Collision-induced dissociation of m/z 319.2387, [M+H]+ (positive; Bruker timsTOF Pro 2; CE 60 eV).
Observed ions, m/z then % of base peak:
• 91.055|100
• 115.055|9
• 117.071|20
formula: C19H30N2O2
smiles: C1CCC(NC(=O)CN(C)C(COC)Cc2ccccc2)CC1
